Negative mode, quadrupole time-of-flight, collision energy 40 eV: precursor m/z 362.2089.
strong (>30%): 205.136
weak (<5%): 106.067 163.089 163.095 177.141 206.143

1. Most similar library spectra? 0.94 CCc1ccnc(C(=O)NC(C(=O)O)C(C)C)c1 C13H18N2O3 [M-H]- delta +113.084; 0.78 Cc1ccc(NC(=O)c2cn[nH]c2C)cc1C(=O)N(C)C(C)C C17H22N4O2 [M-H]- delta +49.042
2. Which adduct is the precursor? [M+HCOO]-
3. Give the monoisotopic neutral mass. 317.2103
4. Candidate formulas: C11H27N9S (-1.0 ppm), C18H27N3O2 (+1.2 ppm), C17H32ClNO2 (-4.6 ppm), C13H27F4N3O (+5.3 ppm), C15H31N3O2S (-9.5 ppm); 12 CHNOPSFCl formulas within 10 ppm
5. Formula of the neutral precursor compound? C18H27N3O2
6. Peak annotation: 205.136 C12H17N2O-
7. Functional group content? amide, urea, benzene ring
8. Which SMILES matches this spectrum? Cc1ccc(NC(=O)NC2CCCC2)cc1C(=O)N(C)C(C)C
